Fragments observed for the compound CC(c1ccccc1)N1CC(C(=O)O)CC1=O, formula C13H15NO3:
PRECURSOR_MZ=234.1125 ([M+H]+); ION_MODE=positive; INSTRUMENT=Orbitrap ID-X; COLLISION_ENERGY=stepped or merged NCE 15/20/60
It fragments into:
[130.0495,100%]
[105.0697,98%]
[79.0543,22%]
[234.1125,21%]
[103.0545,16%]
[95.0494,10%]
[84.0444,10%]
[77.0387,4%]
